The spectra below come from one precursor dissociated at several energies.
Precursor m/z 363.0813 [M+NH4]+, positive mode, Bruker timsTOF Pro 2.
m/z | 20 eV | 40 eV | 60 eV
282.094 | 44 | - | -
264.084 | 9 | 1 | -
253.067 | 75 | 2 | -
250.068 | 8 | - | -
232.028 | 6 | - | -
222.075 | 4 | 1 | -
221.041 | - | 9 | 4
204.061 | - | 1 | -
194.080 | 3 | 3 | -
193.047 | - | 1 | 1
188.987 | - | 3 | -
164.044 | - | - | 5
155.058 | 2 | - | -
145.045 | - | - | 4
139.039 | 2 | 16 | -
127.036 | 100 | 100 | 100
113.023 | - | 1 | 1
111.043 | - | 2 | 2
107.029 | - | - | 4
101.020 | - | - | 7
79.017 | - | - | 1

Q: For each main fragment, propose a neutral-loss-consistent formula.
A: 127.036 C7H5F2+
Q: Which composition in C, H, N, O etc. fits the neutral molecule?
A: C14H13F2NO5S
Q: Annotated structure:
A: COC(=O)c1ccc(S(=O)(=O)N(C)Cc2ccc(F)c(F)c2)o1
